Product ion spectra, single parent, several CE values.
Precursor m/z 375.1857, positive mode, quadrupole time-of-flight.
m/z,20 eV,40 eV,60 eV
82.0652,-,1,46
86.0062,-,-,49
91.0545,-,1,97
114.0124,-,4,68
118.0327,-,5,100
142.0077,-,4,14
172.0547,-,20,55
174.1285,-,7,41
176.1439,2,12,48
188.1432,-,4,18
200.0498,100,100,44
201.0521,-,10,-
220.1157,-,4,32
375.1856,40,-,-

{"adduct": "[M+H]+", "fragments": "220.1157 C13H18NS+; 188.1432 C13H18N+; 176.1439 C12H18N+; 174.1285 C12H16N+; 172.0547 C6H10N3OS+; 142.0077 C4H4N3OS+; 118.0327 C4H8NOS+; 114.0124 C3H4N3S+", "formula": "C19H26N4O2S", "smiles": "COCCn1cnnc1SCC(=O)N1CCC(Cc2ccccc2)CC1"}
